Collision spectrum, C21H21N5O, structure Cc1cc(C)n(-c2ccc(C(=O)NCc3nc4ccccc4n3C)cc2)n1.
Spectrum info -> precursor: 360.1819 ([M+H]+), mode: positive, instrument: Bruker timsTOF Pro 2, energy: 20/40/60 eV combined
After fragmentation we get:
199.0876 999 C12H11N2O+
360.1822 651 C21H22N5O+
145.0769 179 C9H9N2+
171.0924 141 C11H11N2+
130.0656 115 C9H8N+
103.0549 62
156.0686 43 C10H8N2+
128.0586 38
132.0693 34 C8H8N2+
170.0848 30 C11H10N2+
144.0813 29
169.0766 24 C11H9N2+
155.0622 22 C10H7N2+
Collision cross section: 199.9
